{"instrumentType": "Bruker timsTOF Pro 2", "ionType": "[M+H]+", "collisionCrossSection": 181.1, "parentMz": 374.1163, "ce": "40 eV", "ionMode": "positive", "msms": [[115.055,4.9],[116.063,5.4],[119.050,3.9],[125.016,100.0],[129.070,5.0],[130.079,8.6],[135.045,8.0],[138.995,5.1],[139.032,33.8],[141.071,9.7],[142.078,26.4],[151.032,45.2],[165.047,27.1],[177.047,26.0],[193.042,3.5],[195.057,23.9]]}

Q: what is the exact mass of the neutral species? 373.1081
Determine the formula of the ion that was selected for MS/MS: C20H21ClNO4+
Exercise: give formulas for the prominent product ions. 195.057 C11H12ClO+; 177.047 C11H10Cl+; 165.047 C10H10Cl+; 151.032 C9H8Cl+; 142.078 C11H10+; 141.071 C11H9+; 139.032 C8H8Cl+; 125.016 C7H6Cl+
Note: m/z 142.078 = C11H10+
How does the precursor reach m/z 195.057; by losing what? C9H9NO3
Do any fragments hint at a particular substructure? 125.016 = chlorobenzyl
What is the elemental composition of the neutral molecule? C20H20ClNO4
How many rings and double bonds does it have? 11
Identify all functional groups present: carboxylic acid, amide, benzene ring, aryl chloride
Structure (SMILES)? C1CC(C(=O)NCc2cccc(C(=O)O)c2)(c2ccccc2Cl)CCO1
